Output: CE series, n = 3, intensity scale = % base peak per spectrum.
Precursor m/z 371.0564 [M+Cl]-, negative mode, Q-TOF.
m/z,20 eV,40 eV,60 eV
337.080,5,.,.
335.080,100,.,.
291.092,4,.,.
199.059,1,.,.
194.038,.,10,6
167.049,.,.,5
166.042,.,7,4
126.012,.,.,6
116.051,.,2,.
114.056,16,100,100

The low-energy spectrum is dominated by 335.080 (C16H16ClN2O4-), the high-energy spectrum by 114.056 (C5H8NO2-).
Q: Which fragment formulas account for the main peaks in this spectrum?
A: 335.080 C16H16ClN2O4-; 194.038 C10H9ClNO-; 114.056 C5H8NO2-
Q: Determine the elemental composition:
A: C16H17ClN2O4
Q: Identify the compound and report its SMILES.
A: O=C(O)C1CCN(C(=O)C2CCN(c3ccc(Cl)cc3)C2=O)C1
